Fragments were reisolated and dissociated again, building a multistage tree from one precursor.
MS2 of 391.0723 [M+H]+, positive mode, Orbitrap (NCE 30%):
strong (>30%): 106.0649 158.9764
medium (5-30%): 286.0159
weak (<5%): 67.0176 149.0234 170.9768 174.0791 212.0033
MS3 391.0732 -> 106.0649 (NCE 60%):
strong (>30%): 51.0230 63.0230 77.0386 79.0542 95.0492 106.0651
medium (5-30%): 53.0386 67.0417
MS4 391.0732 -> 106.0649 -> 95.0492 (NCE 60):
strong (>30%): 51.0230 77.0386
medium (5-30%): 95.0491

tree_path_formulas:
C18H17Cl2N4O2+ -(C11H9Cl2N3O2)-> C7H8N+
formula	C18H16Cl2N4O2
smiles	Cc1c(C(=O)Nc2ccc(CO)cc2)nnn1Cc1ccc(Cl)c(Cl)c1
name	SCD inhibitor 1
